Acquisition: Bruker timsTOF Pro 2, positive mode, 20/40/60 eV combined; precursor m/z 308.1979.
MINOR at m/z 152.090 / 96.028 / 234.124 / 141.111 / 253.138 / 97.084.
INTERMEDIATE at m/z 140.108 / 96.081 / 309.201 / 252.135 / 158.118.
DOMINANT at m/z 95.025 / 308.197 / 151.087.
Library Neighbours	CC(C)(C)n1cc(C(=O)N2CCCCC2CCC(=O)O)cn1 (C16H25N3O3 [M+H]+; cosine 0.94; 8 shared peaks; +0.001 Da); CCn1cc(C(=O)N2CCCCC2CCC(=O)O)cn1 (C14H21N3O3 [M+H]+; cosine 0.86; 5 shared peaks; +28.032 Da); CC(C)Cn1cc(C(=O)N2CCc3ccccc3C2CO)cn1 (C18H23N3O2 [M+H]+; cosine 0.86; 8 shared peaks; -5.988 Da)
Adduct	[M+H]+
Neutral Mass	307.1896
Candidate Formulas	C9H25N9OS (+1.1 ppm), C16H25N3O3 (+3.4 ppm), C16H25F4N (-5.5 ppm); 15 CHNOPSFCl formulas within 10 ppm
Formula	C16H25N3O3
Fragments	252.135 C12H18N3O3+, 158.118 C8H16NO2+, 151.087 C8H11N2O+, 140.108 C8H14NO+, 96.081 C6H10N+, 95.025 C4H3N2O+
Smiles	CC(C)(C)n1cc(C(=O)N2CCCC(CCC(=O)O)C2)cn1
Name	3-[1-(1-tert-butyl-1H-pyrazole-4-carbonyl)piperidin-3-yl]propanoic acid
